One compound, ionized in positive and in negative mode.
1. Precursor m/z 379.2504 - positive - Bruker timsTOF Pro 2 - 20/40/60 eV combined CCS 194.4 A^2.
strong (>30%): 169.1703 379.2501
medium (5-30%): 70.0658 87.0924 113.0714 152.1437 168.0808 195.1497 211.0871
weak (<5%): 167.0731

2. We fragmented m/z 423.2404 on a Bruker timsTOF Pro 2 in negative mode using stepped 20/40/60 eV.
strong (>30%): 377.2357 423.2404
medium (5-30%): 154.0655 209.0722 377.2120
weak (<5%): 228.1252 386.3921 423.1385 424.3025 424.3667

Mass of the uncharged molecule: 378.2431 from 379.2504 as [M+H]+; 378.2422 from 423.2404 as [M+HCOO]-.
Q: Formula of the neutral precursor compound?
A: C23H30N4O
Q: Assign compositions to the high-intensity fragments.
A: from the [M+HCOO]- precursor, 377.2357 C23H29N4O-, 228.1252 C14H16N2O-, 209.0722 C13H9N2O-, 154.0655 C11H8N-
Q: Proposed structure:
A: O=C(NCc1cccc(-c2cccnc2)c1)NC1CCN(C2CCCCC2)C1
